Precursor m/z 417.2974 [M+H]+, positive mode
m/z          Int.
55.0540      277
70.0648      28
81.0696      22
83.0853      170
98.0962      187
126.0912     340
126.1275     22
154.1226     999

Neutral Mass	416.2900
Formula	C22H36N6O2
Smiles	NC(=O)C1CCN(c2nnc(C3CCCC3)n2CCC(=O)N2CCCCCC2)CC1
Instrument	Orbitrap ID-X
Collision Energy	60% (normalized)
